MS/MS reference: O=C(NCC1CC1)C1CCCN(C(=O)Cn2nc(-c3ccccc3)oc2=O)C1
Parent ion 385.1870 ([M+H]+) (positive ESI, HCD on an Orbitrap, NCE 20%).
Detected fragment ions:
strong (>30%): 152.0705 [C8H10NO2+] 165.1385 [C10H17N2+] 385.1864 [C20H25N4O4+]
medium (5-30%): 72.0807 [C4H10N+] 111.0915 [C6H11N2+] 112.0755 [C6H10NO+] 124.0756 [C7H10NO+] 207.1492 [C12H19N2O+] 314.1135 [C16H16N3O4+] 331.1399 [C16H19N4O4+] 341.1968 [C19H25N4O2+]
weak (<5%): 193.1335 [C11H17N2O+]
